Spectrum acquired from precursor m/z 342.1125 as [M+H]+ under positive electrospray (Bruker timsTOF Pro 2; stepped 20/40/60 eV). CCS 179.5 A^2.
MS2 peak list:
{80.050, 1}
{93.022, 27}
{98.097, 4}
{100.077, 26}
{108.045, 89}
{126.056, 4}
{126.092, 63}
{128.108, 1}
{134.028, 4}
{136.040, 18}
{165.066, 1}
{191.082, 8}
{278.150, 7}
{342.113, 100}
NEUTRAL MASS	341.1045
FRAGMENTS	191.082 C10H11N2O2+; 136.040 C7H6NO2+; 134.028 C4H8NO2S+; 108.045 C6H6NO+; 93.022 C5H3NO+
FORMULA	C14H19N3O5S
RDBE	7
SMILES	COc1cccc(C(=O)N2CC(S(=O)(=O)N3CCOCC3)C2)n1
